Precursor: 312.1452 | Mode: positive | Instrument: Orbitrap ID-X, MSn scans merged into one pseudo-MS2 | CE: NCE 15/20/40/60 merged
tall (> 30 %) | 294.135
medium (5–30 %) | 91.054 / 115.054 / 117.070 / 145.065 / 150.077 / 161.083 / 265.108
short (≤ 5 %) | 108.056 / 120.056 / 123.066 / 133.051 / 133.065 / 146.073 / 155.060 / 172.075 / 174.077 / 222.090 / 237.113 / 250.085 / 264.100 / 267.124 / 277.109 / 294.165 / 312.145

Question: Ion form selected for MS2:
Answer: [M+H]+
Question: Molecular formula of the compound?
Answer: C16H17N5O2
